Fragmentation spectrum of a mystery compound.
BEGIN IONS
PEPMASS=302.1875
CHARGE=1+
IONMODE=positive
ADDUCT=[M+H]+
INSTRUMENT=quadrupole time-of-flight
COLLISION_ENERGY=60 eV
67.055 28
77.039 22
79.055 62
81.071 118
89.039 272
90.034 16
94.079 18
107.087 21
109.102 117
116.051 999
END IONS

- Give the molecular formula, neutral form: C17H23N3O2
- Proposed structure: CC1(CNC(=O)NCc2cccc(C#N)c2)CCCCC1O
